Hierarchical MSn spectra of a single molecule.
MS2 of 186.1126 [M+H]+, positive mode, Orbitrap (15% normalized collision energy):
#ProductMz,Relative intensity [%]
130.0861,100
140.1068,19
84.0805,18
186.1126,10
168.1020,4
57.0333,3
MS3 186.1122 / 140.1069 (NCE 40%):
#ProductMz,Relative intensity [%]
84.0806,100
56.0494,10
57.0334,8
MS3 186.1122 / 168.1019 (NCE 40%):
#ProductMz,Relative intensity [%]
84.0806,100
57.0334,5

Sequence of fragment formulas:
C9H16NO3+, minus CH2O2 gives C8H14NO+
C9H16NO3+, minus H2O gives C9H14NO2+
{"formula": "C9H15NO3", "smiles": "CCC(=O)N1CCCCC1C(=O)O"}
